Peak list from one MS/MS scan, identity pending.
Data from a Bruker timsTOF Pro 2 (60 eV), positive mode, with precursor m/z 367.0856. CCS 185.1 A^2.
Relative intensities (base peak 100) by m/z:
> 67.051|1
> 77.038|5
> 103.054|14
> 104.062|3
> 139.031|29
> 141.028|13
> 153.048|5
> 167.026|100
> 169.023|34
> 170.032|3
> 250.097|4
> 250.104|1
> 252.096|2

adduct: [M+Na]+
formula: C15H21ClN2O3S
smiles: c1(Cl)cc(C)c(C)cc1C(=O)N1CCCC1CS(=O)(=O)NC
